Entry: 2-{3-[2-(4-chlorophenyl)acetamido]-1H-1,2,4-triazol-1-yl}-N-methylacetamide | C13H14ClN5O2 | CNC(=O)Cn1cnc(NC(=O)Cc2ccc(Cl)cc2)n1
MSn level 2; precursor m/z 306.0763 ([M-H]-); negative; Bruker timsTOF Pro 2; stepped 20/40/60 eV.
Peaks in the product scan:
# big peaks (above 30% of base peak)
125.016 [C7H6Cl-] 180.053 [C6H6N5O2-] 306.078 [C13H13ClN5O2-]
# mid-size peaks (5-30%)
109.016 [C3HN4O-] 123.031 [C4H3N4O-] 150.995 [C8H4ClO-] 193.017
